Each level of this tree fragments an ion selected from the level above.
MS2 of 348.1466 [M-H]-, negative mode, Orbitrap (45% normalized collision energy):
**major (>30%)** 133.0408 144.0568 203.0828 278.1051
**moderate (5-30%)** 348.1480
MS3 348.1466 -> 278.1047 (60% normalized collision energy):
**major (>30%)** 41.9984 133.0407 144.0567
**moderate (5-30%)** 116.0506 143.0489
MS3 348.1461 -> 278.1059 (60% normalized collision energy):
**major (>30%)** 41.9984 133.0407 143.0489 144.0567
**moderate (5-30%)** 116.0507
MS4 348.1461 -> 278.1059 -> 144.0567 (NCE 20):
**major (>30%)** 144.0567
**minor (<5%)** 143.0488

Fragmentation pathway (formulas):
C19H18N5O2- -(C4H6O)-> C15H12N5O- -(C7H6N2O)-> C8H6N3-
Question: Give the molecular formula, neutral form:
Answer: C19H19N5O2
Question: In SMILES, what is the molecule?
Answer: CC(C)C(=O)Nc1cccc(NC(=O)c2cccc(-c3ncn[nH]3)c2)c1
